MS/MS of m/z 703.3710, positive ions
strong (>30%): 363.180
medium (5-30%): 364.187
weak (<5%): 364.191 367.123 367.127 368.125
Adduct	[2M+Na]+
Formula	C19H24N4O2
Precursor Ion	C38H48N8NaO4+
Instrument	Bruker timsTOF Pro 2
Collision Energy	40 eV
Ccs	262.9
